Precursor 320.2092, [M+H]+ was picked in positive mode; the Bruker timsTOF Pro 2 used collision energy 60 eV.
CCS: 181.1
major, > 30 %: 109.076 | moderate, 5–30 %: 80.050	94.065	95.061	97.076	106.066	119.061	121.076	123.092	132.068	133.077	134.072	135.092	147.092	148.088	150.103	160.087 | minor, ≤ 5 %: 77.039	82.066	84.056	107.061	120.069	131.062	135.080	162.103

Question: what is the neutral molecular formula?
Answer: C16H25N5O2
Question: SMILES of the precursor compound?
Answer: CCCCc1nc(CNC2CCOC2c2cnn(C)c2C)no1
